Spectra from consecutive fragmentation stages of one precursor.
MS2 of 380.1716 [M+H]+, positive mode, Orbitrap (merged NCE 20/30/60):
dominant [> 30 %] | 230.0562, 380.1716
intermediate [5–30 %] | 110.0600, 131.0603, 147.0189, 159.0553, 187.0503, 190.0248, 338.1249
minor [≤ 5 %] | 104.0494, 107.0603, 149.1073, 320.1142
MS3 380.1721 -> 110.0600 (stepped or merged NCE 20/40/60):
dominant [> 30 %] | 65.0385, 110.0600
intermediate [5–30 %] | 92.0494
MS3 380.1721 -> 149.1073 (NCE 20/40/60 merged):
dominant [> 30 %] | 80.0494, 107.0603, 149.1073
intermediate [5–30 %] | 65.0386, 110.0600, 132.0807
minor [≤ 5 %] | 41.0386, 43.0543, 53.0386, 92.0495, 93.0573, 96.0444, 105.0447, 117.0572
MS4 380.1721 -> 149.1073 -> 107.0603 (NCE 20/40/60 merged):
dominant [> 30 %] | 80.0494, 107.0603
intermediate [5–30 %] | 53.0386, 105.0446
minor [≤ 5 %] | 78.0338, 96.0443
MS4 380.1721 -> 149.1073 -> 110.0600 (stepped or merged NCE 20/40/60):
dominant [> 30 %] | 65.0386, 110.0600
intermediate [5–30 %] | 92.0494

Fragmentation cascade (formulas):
C20H22N5O3+ -(C11H9N3O3)-> C9H13N2+ -(C3H6)-> C6H7N2+
Q: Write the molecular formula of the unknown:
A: C20H21N5O3
Q: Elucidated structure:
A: CC(C)N(Cc1ccccn1)C(=O)c1cnc2c(c1)c(=O)[nH]c(=O)n2C1CC1
